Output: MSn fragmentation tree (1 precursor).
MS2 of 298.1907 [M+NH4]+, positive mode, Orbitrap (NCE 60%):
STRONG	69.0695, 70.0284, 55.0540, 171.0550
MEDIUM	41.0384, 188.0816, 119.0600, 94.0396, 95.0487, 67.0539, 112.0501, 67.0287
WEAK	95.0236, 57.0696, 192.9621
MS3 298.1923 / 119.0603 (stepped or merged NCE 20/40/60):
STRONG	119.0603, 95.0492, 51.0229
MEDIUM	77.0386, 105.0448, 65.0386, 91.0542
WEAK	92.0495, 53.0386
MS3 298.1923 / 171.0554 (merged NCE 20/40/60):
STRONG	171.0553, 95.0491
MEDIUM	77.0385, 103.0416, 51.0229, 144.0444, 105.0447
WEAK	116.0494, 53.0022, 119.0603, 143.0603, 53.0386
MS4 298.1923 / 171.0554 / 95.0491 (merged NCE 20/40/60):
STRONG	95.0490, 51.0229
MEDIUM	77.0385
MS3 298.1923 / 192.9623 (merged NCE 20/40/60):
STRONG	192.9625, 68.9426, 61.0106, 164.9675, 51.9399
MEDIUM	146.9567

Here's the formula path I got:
C18H24N3O+, minus C11H17NO gives C7H7N2+
Question: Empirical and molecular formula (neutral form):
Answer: C18H20N2O
Question: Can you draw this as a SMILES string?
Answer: NC(C(=O)N1CCCc2ccccc2C1)c1ccccc1
